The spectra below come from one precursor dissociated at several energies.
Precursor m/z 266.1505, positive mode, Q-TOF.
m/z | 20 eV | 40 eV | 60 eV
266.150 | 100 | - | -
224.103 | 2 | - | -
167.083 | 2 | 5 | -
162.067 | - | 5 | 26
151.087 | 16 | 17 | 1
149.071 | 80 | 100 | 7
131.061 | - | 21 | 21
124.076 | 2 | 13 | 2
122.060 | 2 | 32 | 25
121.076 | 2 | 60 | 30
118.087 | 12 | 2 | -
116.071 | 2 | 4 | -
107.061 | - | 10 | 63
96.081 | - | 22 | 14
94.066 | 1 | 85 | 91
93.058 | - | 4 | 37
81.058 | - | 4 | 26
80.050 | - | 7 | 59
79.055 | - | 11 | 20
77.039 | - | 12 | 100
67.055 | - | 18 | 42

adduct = [M+H]+
fragments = 162.067 C8H8N3O+, 151.087 C8H11N2O+, 149.071 C8H9N2O+, 131.061 C8H7N2+, 121.076 C7H9N2+, 118.087 C5H12NO2+, 107.061 C6H7N2+, 81.058 C5H7N+
formula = C13H19N3O3
name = 2-{1-[4-(propan-2-yl)pyrimidin-5-yl]-N-propylformamido}acetic acid
smiles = CCCN(CC(=O)O)C(=O)c1cncnc1C(C)C
